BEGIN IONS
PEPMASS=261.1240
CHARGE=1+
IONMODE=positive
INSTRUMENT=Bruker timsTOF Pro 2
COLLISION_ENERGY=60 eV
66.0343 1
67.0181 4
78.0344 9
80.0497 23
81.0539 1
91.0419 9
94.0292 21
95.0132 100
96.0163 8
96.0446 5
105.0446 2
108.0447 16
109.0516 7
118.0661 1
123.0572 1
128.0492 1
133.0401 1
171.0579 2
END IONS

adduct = [M+H]+
formula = C14H16N2O3
smiles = c1nc(OC(C)C)ccc1CNC(=O)c1ccoc1
name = N-{[6-(propan-2-yloxy)pyridin-3-yl]methyl}furan-3-carboxamide
